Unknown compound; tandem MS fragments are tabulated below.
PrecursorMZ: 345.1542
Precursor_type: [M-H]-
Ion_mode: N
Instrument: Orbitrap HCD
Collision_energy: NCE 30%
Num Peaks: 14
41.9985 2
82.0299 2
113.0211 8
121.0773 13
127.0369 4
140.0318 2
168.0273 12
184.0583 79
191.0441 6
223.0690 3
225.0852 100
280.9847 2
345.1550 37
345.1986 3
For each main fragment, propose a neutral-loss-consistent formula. 225.0852 C11H11F2N2O-; 223.0690 C11H9F2N2O-; 191.0441 C10H5F2N2-; 184.0583 C9H8F2NO-; 168.0273 C8H4F2NO-; 127.0369 C7H5F2-; 121.0773 C7H9N2-; 113.0211 C6H3F2-
Can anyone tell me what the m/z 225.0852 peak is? C11H11F2N2O-
Diagnostic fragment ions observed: 41.9985 = cyanate
Molecular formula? C18H20F2N4O
What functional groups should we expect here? amide, tertiary amine, benzene ring, pyrazole, aryl fluoride
Proposed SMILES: O=C(CN1CCn2nc(C3CC3)cc2C1)NCc1cc(F)cc(F)c1
